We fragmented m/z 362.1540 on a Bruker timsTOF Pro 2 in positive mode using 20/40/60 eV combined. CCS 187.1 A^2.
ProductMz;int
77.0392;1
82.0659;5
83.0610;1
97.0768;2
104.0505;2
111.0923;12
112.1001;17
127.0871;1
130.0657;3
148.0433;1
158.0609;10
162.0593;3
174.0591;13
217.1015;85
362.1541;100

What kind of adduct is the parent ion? [M+H]+. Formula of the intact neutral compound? C18H23N3O3S. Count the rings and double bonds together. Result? 9. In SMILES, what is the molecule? C1CCN(Cc2cc(-c3ccccc3)no2)CCN1S(=O)(=O)C1CC1. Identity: 1-(cyclopropanesulfonyl)-4-[(3-phenyl-1,2-oxazol-5-yl)methyl]-1,4-diazepane.
